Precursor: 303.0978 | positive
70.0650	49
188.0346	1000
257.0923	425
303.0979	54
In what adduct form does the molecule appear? [M+H]+. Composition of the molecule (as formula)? C15H14N2O5. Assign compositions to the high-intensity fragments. 257.0923 C14H13N2O3+; 188.0346 C10H6NO3+; 70.0650 C4H8N+. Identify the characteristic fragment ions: 70.0650 = pyrrolinium (proline/pyrrolidine immonium). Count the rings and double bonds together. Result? 10. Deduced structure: CN1C(=O)c2ccc(C(=O)N3CCCC3C(=O)O)cc2C1=O. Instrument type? Bruker timsTOF Pro 2. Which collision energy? 20 eV. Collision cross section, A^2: 171.3.
